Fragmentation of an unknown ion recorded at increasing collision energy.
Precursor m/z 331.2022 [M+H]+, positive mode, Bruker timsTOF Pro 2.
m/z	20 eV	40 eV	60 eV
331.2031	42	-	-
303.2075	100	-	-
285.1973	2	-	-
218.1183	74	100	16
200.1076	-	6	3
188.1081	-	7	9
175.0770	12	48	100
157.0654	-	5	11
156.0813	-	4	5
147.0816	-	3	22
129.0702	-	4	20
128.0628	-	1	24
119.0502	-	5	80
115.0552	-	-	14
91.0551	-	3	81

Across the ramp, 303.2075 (C18H27N2O2+) is the base peak at the low end and 175.0770 (C11H11O2+) at the high end.
Fragments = 303.2075 C18H27N2O2+; 218.1183 C13H16NO2+; 175.0770 C11H11O2+; 157.0654 C11H9O+; 147.0816 C10H11O+; 129.0702 C10H9+; 128.0628 C10H8+; 119.0502 C8H7O+
Formula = C19H26N2O3
Smiles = CC(C)CC1C(=O)NCCN1C(=O)c1cccc(C2CCOC2)c1
Name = 3-(2-methylpropyl)-4-[3-(oxolan-3-yl)benzoyl]piperazin-2-one
